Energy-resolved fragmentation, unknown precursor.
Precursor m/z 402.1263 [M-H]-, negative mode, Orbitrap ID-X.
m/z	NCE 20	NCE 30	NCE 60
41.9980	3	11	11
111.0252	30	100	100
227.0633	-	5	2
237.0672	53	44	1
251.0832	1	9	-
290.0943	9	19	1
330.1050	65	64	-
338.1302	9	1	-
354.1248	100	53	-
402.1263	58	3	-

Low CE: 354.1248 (C22H16N3O2-) most intense. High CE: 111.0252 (C6H4FO-) most intense.
Predicted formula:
C23H18FN3O3
Proposed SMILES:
CC(Oc1ccccc1F)C(=O)Nc1ccc(-c2nc(-c3ccccc3)no2)cc1
